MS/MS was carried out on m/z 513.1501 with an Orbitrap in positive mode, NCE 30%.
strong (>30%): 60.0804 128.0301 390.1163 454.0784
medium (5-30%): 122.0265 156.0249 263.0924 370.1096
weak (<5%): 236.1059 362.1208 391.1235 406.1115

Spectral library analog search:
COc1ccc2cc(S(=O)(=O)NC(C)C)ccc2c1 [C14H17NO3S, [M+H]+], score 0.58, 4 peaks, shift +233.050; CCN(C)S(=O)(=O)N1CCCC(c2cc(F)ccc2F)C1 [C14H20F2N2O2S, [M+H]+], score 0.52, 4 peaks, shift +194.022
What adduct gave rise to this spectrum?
[M+H]+
Which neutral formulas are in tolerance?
C22H28ClF3O8 (+0.7 ppm), C24H22F2N6O3S (-2.7 ppm), C18H30ClFN6O4S2 (-2.8 ppm), C34H24O3S (-3.5 ppm); 251 CHNOPSFCl formulas within 5 ppm
What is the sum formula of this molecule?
C24H22F2N6O3S
Top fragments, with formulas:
454.0784 C21H14F2N5O3S+, 390.1163 C21H14F2N5O+, 370.1096 C21H13FN5O+, 128.0301 C6H4F2N+, 60.0804 C3H10N+
Likely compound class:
Carbonyl compounds
Proposed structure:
CCN(C)S(=O)(=O)Nc1ccc(F)c(C(=O)c2c[nH]c3ncc(-c4cnc(C5CC5)nc4)cc23)c1F
